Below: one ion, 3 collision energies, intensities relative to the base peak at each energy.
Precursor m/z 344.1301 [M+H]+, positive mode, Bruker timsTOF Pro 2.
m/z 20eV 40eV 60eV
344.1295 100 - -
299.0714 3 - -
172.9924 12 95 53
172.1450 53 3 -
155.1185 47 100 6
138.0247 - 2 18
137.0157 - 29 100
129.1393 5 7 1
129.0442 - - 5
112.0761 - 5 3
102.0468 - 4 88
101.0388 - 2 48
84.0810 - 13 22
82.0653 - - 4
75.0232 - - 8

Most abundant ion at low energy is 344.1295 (C16H24Cl2N3O+); at high energy it is 137.0157 (C8H6Cl+).
{"fragments": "172.9924 C8H7Cl2+; 172.1450 C8H18N3O+; 155.1185 C8H15N2O+; 138.0247 C8H7Cl+; 137.0157 C8H6Cl+; 102.0468 C8H6+; 101.0388 C8H5+; 84.0810 C5H10N+", "formula": "C16H23Cl2N3O", "smiles": "CC(NC(=O)N1CCC(CN(C)C)C1)c1ccc(Cl)cc1Cl"}
